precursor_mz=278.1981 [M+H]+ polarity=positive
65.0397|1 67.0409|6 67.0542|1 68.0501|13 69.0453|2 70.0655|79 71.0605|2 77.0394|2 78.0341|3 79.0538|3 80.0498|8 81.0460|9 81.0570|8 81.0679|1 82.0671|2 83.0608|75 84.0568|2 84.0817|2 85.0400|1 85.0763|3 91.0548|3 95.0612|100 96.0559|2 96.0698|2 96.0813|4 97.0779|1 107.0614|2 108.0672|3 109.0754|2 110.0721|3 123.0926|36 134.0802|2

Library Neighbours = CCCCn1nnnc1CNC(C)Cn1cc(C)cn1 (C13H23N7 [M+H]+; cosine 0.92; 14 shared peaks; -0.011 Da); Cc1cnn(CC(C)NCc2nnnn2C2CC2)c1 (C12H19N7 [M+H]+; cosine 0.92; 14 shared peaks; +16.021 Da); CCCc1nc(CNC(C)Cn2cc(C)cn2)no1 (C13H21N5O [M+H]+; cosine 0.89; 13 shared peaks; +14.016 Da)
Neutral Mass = 277.1903
Candidate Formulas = C14H23N5O (+2.0 ppm), C11H24FN5O2 (-2.1 ppm), C14H31NS2 (+3.7 ppm), C12H28N3O2P (-3.9 ppm), C13H28ClN3O (-4.6 ppm); 6 CHNOPSFCl formulas within 10 ppm
Formula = C14H23N5O
Fragments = 123.0926 C7H11N2+; 95.0612 C5H7N2+; 83.0608 C4H7N2+; 70.0655 C4H8N+; 68.0501 C4H6N+
Name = [(5-butyl-1,2,4-oxadiazol-3-yl)methyl][1-(4-methyl-1H-pyrazol-1-yl)propan-2-yl]amine
Smiles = CCCCc1nc(CNC(C)Cn2cc(C)cn2)no1
Instrument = Bruker timsTOF Pro 2
Collision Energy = 60 eV
Ccs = 171.2
